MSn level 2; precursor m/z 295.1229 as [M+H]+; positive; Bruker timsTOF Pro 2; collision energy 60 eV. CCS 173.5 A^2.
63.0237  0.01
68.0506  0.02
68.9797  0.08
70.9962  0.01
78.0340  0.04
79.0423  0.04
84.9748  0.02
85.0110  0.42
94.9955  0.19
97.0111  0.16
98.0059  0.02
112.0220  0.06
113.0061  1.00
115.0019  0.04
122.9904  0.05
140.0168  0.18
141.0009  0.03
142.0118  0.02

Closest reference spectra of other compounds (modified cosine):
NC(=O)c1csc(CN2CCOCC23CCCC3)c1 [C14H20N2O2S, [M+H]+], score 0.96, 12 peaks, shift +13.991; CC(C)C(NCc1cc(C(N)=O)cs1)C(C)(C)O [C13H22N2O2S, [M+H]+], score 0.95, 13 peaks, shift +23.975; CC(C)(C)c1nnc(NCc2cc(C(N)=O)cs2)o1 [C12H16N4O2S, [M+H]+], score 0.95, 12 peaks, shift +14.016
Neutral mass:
294.1150
Elemental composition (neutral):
C13H18N4O2S
Precursor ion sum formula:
C13H19N4O2S+
For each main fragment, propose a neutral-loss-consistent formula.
140.0168 C6H6NOS+, 122.9904 C6H3OS+, 113.0061 C5H5OS+, 112.0220 C5H6NS+, 97.0111 C5H5S+, 94.9955 C5H3S+, 85.0110 C4H5S+
Structure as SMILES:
CC(C)(C)Cc1nnc(NCc2cc(C(N)=O)cs2)o1
